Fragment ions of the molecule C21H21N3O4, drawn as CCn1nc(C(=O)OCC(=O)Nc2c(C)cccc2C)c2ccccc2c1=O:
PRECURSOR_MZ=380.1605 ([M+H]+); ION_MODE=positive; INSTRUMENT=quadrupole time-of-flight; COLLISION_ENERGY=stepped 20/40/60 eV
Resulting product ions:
90.0346[5]
102.0348[24]
117.0458[5]
130.0298[82]
145.0407[17]
173.0358[2]
173.0719[13]
201.0669[100]
219.0772[3]
259.0724[5]
380.1615[8]
CCS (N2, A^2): 189.4
